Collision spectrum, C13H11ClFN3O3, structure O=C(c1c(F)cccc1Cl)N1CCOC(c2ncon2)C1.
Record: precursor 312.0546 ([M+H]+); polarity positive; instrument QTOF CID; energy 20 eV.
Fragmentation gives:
tall: 156.9856 [C7H3ClFO+]
medium: 242.0387 [C11H10ClFNO2+] 284.0603 [C12H12ClFN3O2+] 312.0550 [C13H12ClFN3O3+]
